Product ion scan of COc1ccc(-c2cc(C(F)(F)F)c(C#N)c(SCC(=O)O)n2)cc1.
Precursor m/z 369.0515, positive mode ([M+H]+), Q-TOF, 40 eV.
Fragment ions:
strong (>30%): 308.023 [C14H7F3N2OS+] 323.046 [C15H10F3N2OS+]
medium (5-30%): 254.051 [C14H10N2OS+] 280.027 290.067 292.028 303.041
weak (<5%): 264.063 277.059 [C14H8F3N2O+] 279.019 [C13H6F3N2S+] 279.074 [C14H10F3N2O+] 291.020 [C14H6F3N2S+] 291.074 310.019 310.037 [C14H10F2NO3S+] 321.031 [C15H8F3N2OS+]
